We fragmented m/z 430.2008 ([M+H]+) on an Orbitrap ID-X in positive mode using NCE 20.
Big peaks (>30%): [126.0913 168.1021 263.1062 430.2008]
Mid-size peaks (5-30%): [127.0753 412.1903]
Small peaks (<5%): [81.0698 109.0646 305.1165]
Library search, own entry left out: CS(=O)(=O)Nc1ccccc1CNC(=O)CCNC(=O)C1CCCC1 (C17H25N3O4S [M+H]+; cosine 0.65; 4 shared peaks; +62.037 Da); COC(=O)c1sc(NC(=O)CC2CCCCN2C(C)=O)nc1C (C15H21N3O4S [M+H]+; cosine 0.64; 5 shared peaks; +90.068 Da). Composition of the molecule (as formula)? C22H28ClN5O2. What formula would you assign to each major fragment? 412.1903 C22H27ClN5O+, 263.1062 C13H16ClN4+, 168.1021 C9H14NO2+, 126.0913 C7H12NO+. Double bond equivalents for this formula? 11. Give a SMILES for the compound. CC(=O)NC1CCCC(C(=O)Nc2cc(-c3cnn4c3CC(C)(C)C4)c(Cl)cn2)C1.
